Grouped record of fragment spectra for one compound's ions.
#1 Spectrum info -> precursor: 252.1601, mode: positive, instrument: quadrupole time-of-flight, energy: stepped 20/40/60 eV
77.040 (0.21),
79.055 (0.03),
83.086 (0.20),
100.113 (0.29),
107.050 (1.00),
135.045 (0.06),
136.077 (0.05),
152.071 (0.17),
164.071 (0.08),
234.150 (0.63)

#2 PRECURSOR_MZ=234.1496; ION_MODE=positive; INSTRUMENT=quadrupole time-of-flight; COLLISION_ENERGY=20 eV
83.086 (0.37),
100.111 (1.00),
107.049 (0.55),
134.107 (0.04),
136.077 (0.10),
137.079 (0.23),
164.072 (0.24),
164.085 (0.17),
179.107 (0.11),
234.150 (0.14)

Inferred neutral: 251.1528 from 252.1601 as [M+H]+; 251.1529 from 234.1496 as [M+H-H2O]+
FORMULA	C14H21NO3
FRAGMENTS	from the [M+H]+ precursor, 234.150 C14H20NO2+; 107.050 C7H7O+; 100.113 C6H14N+; 83.086 C6H11+; 77.040 C6H5+
SMILES	CC(C)C(O)CCNC(=O)Cc1cccc(O)c1
